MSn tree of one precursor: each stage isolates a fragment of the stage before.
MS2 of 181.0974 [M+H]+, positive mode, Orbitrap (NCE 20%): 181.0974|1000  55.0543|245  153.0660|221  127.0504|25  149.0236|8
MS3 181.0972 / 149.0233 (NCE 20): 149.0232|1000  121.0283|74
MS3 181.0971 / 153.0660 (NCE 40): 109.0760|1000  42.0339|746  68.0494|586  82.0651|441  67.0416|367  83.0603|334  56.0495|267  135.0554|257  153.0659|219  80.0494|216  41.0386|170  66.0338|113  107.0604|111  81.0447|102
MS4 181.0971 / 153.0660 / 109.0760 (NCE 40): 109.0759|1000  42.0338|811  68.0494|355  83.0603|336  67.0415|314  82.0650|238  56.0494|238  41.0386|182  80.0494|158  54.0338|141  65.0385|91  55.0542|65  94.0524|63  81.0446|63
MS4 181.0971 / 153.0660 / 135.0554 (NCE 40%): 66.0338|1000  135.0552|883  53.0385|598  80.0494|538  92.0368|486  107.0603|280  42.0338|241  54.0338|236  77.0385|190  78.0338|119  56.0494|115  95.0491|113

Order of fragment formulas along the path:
C9H13N2O2+, minus C2H4 gives C7H9N2O2+, minus CO2 gives C6H9N2+
C9H13N2O2+, minus C2H4 gives C7H9N2O2+, minus H2O gives C7H7N2O+
1. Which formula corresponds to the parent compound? C9H12N2O2
2. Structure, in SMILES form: Cn1ncc(C2CCC2)c1C(=O)O
